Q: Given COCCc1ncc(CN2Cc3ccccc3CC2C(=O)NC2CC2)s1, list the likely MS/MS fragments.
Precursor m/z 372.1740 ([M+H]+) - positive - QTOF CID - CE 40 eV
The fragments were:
peak_mz: 98.007 112.022 124.022 126.038 130.066 132.081 144.048 156.049 158.062 215.118 217.134
Intensity: 8 2 96 36 35 75 3 100 4 2 3
